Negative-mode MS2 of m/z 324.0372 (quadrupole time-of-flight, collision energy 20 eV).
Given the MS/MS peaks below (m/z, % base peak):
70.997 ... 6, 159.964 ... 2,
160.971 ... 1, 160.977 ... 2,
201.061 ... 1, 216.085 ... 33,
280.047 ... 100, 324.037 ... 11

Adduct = [M-H]-
Neutral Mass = 325.0442
Precursor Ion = C14H14NO4S2-
Fragments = 280.047 C13H14NO2S2-
Neutral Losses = CO2 (carbon dioxide) to 280.047
Formula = C14H15NO4S2
Rdbe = 8
Groups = carboxylic acid; aniline nitrogen; sulfonamide; benzene ring; thiophene
Smiles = Cc1ccc(NS(=O)(=O)c2cc(C)c(C(=O)O)s2)c(C)c1
Name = 5-[(2,4-dimethylphenyl)sulfamoyl]-3-methylthiophene-2-carboxylic acid
